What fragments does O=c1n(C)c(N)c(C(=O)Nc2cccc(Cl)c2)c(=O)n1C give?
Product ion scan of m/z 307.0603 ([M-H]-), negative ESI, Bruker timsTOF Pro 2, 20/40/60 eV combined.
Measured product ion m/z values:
#1 x=65.9995 y=3
#2 x=79.0308 y=6
#3 x=97.0414 y=9
#4 x=126.0111 y=4
#5 x=154.0623 y=15
#6 x=175.0068 y=10
#7 x=250.0392 y=80
#8 x=307.0607 y=100
Ion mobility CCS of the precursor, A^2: 167.1
